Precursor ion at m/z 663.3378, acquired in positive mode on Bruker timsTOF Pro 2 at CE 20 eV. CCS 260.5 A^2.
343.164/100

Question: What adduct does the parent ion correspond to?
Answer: [2M+Na]+
Question: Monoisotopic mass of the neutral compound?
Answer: 320.1736
Question: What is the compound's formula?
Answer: C17H24N2O4
Question: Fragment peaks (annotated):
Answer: 343.164 C17H24N2NaO4+
